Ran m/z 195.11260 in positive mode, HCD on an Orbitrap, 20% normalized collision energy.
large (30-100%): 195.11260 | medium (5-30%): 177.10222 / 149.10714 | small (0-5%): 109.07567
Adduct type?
[M+H]+
Chemical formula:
C10H14N2O2
Fragment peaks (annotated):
177.10222 C10H13N2O+, 149.10714 C9H13N2+, 109.07567 C6H9N2+
Any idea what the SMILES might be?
O=C(O)c1cc(C2CCCCC2)[nH]n1
